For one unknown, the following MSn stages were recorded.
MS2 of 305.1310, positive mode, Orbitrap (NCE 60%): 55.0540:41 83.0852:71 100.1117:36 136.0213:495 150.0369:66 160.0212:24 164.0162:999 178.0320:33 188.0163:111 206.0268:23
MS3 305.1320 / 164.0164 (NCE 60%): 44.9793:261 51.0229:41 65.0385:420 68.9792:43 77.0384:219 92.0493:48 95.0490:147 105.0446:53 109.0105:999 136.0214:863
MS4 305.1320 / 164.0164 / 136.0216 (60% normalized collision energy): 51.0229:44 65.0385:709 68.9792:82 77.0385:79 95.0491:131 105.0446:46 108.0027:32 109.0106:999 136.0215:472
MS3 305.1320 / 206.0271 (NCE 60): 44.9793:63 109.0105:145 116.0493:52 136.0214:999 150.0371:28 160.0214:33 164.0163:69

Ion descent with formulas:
C16H21N2O2S+, minus C8H15NO gives C8H6NOS+, minus CO gives C7H6NS+
C16H21N2O2S+, minus C6H13N gives C10H8NO2S+
adduct	[M+H]+
formula	C16H20N2O2S
smiles	O=C(CC1Sc2ccccc2NC1=O)NC1CCCCC1
